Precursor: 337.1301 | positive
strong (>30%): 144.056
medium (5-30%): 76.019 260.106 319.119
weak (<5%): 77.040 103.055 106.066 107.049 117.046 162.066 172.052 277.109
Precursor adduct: [M+H]+
What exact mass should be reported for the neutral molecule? 336.1222
Which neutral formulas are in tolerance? C15H17FN4O4 (-1.7 ppm), C18H16N4O3 (+1.7 ppm), C12H23F3O5S (+3.0 ppm), C12H18F2N4O5 (-5.1 ppm); 68 CHNOPSFCl formulas within 10 ppm
Predicted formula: C18H16N4O3
What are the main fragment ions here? 319.119 C18H15N4O2+; 144.056 C8H6N3+; 103.055 C8H7+; 76.019 C5H2N+
Translate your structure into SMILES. O=C(O)CCc1ccc(NC(=O)c2cc(-n3cccn3)ccn2)cc1
Which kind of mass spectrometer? Bruker timsTOF Pro 2
CE: 40 eV
CCS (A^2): 187.1
